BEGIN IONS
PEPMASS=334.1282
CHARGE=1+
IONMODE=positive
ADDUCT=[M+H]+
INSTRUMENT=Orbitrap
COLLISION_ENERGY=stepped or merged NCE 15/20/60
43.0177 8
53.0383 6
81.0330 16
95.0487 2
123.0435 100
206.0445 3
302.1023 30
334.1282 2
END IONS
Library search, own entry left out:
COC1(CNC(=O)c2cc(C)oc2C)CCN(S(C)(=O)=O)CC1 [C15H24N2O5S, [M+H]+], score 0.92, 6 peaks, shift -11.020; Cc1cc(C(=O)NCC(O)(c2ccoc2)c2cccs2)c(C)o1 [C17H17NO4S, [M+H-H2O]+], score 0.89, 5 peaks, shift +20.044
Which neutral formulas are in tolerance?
C17H19NO6 (-0.9 ppm), C9H21ClFN5O5 (-1.8 ppm), C12H22F3NO4S (-3.7 ppm); 29 CHNOPSFCl formulas within 5 ppm
Which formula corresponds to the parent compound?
C17H19NO6
Give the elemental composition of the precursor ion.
C17H20NO6+
Annotate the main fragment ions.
302.1023 C16H16NO5+, 123.0435 C7H7O2+, 81.0330 C5H5O+, 53.0383 C4H5+, 43.0177 C2H3O+
Rings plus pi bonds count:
9
Present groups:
ester; amide; methoxy; benzene ring; furan
Suggested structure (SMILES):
COC(=O)c1cc(OC)c(OC)cc1NC(=O)c1cc(C)oc1C
